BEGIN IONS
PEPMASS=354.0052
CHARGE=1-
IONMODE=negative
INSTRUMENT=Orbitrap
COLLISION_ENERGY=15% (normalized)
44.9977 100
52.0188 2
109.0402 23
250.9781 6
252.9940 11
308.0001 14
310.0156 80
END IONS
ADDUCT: [M+HCOO]-
NEUTRAL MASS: 309.0072
CANDIDATE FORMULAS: C13H9Cl2N3O2 (-0.6 ppm), C8H6ClF2N5O4 (-2.1 ppm), C9H7ClF3N5S (+2.3 ppm), C11H13ClFNO2S2 (+3.1 ppm); 34 CHNOPSFCl formulas within 5 ppm
FORMULA: C13H9Cl2N3O2
SMILES: Cn1c(=O)c(C#N)cn(Cc2ccc(Cl)c(Cl)c2)c1=O
